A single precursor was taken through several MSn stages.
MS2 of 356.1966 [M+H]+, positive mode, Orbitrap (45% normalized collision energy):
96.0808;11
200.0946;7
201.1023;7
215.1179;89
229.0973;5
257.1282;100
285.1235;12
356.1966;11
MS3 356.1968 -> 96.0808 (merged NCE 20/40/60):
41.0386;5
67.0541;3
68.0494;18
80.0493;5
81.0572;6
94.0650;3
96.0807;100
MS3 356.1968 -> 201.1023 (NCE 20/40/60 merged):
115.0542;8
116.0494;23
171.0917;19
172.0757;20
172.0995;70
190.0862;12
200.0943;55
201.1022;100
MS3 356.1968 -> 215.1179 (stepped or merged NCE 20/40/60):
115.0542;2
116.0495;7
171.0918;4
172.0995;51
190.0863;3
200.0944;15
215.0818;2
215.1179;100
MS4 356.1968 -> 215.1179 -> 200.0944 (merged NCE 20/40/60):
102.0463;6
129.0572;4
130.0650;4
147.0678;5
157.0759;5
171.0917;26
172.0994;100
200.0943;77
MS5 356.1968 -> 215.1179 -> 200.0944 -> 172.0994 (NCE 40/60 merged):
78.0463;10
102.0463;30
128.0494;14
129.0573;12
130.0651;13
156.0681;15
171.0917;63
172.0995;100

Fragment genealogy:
C20H26N3O3+ -(C14H16N2O3)-> C6H10N+
C20H26N3O3+ -(C8H13NO2)-> C12H13N2O+
C20H26N3O3+ -(C7H11NO2)-> C13H15N2O+ -(CH3)-> C12H12N2O+ -(CO)-> C11H12N2+
Formula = C20H25N3O3
Smiles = COc1ccc2c(C)cc(N3CCOC(C(=O)N4CCCC4)C3)nc2c1
Name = 7-methoxy-4-methyl-2-[2-(pyrrolidine-1-carbonyl)morpholin-4-yl]quinoline
